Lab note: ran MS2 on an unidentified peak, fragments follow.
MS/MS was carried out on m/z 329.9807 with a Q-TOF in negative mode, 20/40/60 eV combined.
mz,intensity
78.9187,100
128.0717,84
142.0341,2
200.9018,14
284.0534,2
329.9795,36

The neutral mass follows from [M-H]- as 329.9807 + 1.0073 = 330.9880 Da.
The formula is C12H14BrNO3S (+0.6 ppm, RDBE 6).
Formulas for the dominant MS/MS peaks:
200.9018 C6H2BrOS-, loss of C6H11NO2
128.0717 C6H10NO2-, loss of C6H3BrOS
78.9187 Br-, loss of C12H13NO3S; bromide
Observed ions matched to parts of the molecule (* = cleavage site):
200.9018 *C(=O)Cc1ccc(Br)s1
128.0717 *N1CCC(C(=O)O)CC1
Answer: 1-[2-(5-bromothiophen-2-yl)acetyl]piperidine-4-carboxylic acid; C12H14BrNO3S; O=C(O)C1CCN(C(=O)Cc2ccc(Br)s2)CC1
